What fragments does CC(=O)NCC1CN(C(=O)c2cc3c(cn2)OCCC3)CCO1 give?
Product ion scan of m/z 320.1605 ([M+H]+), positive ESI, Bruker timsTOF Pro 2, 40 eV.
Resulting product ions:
S >30%: 134.0611 [C8H8NO+]. M 5-30%: 152.0713 [C8H10NO2+], 162.0560 [C9H8NO2+]. W <5%: 79.0552, 100.0764 [C5H10NO+], 205.0982 [C11H13N2O2+].
